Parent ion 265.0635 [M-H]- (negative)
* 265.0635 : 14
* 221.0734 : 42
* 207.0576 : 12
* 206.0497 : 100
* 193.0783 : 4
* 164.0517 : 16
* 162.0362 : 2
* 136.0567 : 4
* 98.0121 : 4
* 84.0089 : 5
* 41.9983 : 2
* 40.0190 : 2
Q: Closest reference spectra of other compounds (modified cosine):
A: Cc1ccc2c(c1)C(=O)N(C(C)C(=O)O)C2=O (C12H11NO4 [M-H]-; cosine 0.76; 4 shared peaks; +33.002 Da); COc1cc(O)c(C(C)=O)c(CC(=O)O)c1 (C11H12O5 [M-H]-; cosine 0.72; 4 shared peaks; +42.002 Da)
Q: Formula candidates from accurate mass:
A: C7H14F4N2O2S (-1.6 ppm), C12H11FN2O4 (+1.8 ppm), C13H7FN6 (-3.2 ppm), C8H10N8OS (+3.6 ppm); 16 CHNOPSFCl formulas within 5 ppm
Q: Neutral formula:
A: C12H11FN2O4
Q: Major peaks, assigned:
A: 221.0734 C11H10FN2O2-, 206.0497 C10H7FN2O2-, 164.0517 C9H7FNO-
Q: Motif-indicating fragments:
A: 41.9983 = cyanate
Q: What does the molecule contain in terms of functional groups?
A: carboxylic acid; imide; urea; benzene ring; aryl fluoride
Q: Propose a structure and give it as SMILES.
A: CC1(c2ccc(F)cc2)NC(=O)N(CC(=O)O)C1=O
Q: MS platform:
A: Orbitrap ID-X
Q: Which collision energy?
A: NCE 30
